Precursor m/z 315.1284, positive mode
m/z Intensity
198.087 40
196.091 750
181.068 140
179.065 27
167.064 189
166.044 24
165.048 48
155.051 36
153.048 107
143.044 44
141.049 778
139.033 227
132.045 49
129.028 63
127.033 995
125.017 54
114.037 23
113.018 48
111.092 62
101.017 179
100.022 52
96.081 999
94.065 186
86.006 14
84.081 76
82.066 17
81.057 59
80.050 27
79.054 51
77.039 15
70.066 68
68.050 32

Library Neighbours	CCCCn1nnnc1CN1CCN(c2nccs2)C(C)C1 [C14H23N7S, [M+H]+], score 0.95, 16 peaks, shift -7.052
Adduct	[M+H]+
Candidate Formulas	C21H15FN2 (-2.6 ppm), C16H24ClO2P (+2.8 ppm), C16H18N4OS (+3.2 ppm), C14H20FN2O3P (+5.0 ppm); 44 CHNOPSFCl formulas within 10 ppm
Formula	C16H18N4OS
Precursor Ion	C16H19N4OS+
Rdbe	10
Smiles	CC1CN(Cc2nc3ccccc3o2)CCN1c1nccs1
Instrument	Bruker timsTOF Pro 2
Collision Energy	40 eV
Ccs	174.5
